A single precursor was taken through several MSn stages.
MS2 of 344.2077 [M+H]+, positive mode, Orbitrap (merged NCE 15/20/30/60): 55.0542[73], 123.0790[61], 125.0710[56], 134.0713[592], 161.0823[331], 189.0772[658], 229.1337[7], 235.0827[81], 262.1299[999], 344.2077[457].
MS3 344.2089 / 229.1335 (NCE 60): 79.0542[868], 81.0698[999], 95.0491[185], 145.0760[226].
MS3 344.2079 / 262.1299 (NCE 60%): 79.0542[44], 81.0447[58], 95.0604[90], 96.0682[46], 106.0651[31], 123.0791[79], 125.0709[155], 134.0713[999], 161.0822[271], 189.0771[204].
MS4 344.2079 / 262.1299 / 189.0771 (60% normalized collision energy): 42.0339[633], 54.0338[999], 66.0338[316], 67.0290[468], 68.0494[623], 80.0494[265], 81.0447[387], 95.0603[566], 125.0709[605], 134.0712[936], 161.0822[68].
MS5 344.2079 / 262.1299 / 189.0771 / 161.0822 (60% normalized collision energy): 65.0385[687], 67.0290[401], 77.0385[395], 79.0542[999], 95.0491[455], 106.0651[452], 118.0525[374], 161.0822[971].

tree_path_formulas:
C18H26N5O2+, minus C6H10 gives C12H16N5O2+, minus C3H7NO gives C9H9N4O+, minus CO gives C8H9N4+
{"formula": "C18H25N5O2", "smiles": "c1(-n2[nH]c(C(=O)N(CC)C3CCCCC3)cc2=O)nc(C)cc(C)n1"}
